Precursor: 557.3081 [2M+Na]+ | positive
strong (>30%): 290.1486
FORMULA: C13H21N3O3
FRAGMENTS: 290.1486 C13H21N3NaO3+
INSTRUMENT: Bruker timsTOF Pro 2
COLLISION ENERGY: 20 eV
CCS: 239.5
